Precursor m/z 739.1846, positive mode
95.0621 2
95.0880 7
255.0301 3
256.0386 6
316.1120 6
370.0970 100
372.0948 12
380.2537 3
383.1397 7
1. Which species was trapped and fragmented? [2M+H]+
2. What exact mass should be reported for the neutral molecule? 369.0880
3. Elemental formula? C19H16ClN3O3
4. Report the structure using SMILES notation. C1CC(C(=O)O)CN1C(=O)c1ccc2ncn(-c3ccc(Cl)cc3)c2c1
5. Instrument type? Bruker timsTOF Pro 2
6. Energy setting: 60 eV
7. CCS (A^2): 261.7
